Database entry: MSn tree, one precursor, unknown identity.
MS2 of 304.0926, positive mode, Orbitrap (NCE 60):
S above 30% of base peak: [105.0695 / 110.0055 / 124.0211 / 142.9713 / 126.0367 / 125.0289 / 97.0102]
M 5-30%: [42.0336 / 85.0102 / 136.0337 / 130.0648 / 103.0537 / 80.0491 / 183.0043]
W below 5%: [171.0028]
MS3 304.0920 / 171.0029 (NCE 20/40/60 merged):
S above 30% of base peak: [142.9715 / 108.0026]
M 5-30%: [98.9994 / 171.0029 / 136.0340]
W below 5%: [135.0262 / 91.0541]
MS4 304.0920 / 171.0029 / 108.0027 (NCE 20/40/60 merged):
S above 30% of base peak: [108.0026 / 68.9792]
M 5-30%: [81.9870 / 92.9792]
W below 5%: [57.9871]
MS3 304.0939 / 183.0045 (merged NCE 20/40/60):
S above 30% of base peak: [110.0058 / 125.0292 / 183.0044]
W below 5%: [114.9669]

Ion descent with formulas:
C15H18N3S2+, minus C8H11N gives C7H7N2S2+
Which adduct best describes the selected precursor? [M+H]+
Formula: C15H17N3S2
Proposed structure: c1cccc(CCNC(=S)NN=C(C)c2cccs2)c1
